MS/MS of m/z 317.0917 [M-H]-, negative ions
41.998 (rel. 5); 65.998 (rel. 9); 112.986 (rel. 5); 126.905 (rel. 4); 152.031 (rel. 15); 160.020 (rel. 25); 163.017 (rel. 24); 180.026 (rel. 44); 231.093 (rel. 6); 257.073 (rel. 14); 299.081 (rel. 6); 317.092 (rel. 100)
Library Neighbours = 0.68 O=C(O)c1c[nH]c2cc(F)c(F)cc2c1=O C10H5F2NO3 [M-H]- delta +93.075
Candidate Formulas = C14H14F4N2O2 (-0.5 ppm), C8H16F2N4O7 (+0.9 ppm), C17H13F3N2O (+3.1 ppm), C10H21F2N2O3PS (+3.5 ppm); 38 CHNOPSFCl formulas within 5 ppm
Formula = C14H14F4N2O2
Precursor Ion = C14H13F4N2O2-
Diagnostic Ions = 41.998 = cyanate
Smiles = O=C1CCCC(C(=O)NCc2ccc(F)cc2C(F)(F)F)N1
Instrument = Orbitrap ID-X
Collision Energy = NCE 20/30/60 merged
